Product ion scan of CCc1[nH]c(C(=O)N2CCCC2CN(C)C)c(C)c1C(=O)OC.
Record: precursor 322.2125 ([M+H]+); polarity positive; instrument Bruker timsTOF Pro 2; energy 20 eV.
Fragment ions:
84.0813 10 C5H10N+
129.1391 65 C7H17N2+
155.1184 4 C8H15N2O+
194.0821 4 C10H12NO3+
277.1556 100 C15H21N2O3+
322.2138 68 C17H28N3O3+
CCS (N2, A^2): 183.4
